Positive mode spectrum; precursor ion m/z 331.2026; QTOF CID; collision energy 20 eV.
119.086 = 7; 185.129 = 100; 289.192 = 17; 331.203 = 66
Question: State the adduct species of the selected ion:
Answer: [M+H]+
Question: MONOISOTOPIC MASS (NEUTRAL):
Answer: 330.1943
Question: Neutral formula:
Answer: C19H26N2O3
Question: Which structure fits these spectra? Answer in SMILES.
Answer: N1(C(C)=O)CCOC2CCN(C(=O)Cc3cc(C)ccc3C)CC21
Question: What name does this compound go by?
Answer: 1-{4-acetyl-octahydro-2H-pyrido[4,3-b][1,4]oxazin-6-yl}-2-(2,5-dimethylphenyl)ethan-1-one
